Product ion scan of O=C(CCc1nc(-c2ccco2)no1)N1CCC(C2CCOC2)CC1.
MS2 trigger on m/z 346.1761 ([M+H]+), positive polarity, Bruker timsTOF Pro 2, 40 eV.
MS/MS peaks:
238.144 / 999
210.150 / 558 C12H20NO2+
156.139 / 216 C9H18NO+
154.123 / 144 C9H16NO+
93.070 / 128 C7H9+
100.040 / 117
109.102 / 91 C8H13+
121.102 / 87 C9H13+
182.118 / 60 C10H16NO2+
95.086 / 54 C7H11+
120.045 / 47
152.108 / 35 C9H14NO+
79.055 / 34 C6H7+
112.040 / 33
81.070 / 31 C6H9+
182.154 / 30 C11H20NO+
77.039 / 28 C6H5+
91.055 / 27 C7H7+
112.076 / 23 C6H10NO+
163.051 / 23 C8H7N2O2+
